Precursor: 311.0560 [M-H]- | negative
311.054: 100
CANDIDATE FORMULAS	C17H12O6 (-0.4 ppm), C12H19Cl2FN2S (+0.9 ppm), C12H21ClO3S2 (+3.9 ppm); 40 CHNOPSFCl formulas within 5 ppm
FORMULA	C17H12O6
RDBE	12
INSTRUMENT	Orbitrap ID-X
COLLISION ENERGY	20% (normalized)
